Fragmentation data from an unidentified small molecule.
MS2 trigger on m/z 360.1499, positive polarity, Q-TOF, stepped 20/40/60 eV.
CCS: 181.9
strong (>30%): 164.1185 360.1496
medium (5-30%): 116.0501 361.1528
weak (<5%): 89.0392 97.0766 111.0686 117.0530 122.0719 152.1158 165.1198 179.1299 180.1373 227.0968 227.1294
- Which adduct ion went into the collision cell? [M+H]+
- What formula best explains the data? C17H21N5O2S
- Structure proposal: CC(C)c1nc2n(n1)CCCC2NS(=O)(=O)Cc1cccc(C#N)c1
